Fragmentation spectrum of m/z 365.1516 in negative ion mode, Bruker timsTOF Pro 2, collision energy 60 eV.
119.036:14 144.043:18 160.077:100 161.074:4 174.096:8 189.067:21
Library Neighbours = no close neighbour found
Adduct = [M-H]-
Formula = C21H22N2O4
Smiles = COc1ccc2c(c1)CC(C)N(C(=O)c1ccc3c(c1)OCC(=O)N3)C2C
